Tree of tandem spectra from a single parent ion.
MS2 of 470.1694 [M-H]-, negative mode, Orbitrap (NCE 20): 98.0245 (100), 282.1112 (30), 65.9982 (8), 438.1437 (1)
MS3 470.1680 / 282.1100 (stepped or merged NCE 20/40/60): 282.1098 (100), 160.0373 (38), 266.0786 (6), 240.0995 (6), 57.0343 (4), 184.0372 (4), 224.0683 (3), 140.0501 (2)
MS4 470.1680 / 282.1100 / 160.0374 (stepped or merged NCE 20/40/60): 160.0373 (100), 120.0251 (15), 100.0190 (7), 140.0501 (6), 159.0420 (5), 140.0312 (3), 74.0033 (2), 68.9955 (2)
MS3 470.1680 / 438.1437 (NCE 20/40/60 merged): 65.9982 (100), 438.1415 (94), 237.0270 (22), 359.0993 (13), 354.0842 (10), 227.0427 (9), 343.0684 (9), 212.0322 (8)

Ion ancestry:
C25H23F3N3O3-, minus CH4O gives C24H19F3N3O2-
FORMULA	C25H24F3N3O3
SMILES	COC(=O)C1=C(N)N(c2cccc(C(F)(F)F)c2)C2=C(C(=O)CC(C)(C)C2)C1c1cccnc1
